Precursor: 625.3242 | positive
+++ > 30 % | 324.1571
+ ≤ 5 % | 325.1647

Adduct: [2M+Na]+
Neutral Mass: 301.1678
Formula: C18H23NO3
Instrument: Bruker timsTOF Pro 2
Collision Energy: 40 eV
Ccs: 238.6
